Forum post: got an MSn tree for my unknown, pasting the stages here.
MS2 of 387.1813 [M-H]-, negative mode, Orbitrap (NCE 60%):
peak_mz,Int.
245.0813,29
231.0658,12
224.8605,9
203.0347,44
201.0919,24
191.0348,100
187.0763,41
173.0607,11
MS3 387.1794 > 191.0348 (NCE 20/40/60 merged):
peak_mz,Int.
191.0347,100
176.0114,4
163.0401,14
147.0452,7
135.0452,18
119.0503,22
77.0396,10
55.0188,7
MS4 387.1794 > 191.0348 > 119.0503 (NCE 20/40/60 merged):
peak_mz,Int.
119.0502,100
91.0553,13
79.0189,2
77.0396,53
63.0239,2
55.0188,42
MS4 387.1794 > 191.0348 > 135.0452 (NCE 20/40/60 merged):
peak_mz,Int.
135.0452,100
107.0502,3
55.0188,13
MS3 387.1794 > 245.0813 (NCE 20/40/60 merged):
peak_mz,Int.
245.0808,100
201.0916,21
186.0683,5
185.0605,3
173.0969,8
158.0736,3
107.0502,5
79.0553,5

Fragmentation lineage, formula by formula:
C22H27O6- -(C12H20O2)-> C10H7O4- -(C2O3)-> C8H7O-
C22H27O6- -(C12H20O2)-> C10H7O4- -(C2O2)-> C8H7O2-
C22H27O6- -(C8H14O2)-> C14H13O4-
Assigned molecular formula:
C22H28O6
Likely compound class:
Terpene lactones
Best-matching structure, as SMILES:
C(Cc1c(O)c2c(c(C)c1OC)COC2=O)=C(C)CCC=C(C)CCC(=O)O
Library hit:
Mycophenolic acid IV
